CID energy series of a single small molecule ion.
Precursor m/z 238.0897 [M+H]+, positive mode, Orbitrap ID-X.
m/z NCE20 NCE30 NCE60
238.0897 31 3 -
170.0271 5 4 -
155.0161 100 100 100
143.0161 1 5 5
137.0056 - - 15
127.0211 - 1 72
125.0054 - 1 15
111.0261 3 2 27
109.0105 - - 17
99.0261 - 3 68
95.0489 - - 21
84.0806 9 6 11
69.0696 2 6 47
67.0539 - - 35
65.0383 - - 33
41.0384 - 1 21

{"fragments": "155.0161 C7H7O2S+, 137.0056 C7H5OS+, 127.0211 C6H7OS+, 125.0054 C6H5OS+, 111.0261 C6H7S+, 109.0105 C6H5S+, 99.0261 C5H7S+, 84.0806 C5H10N+", "formula": "C12H15NO2S", "smiles": "O=C(O)c1cc2c(s1)CN(C1CCCC1)C2"}
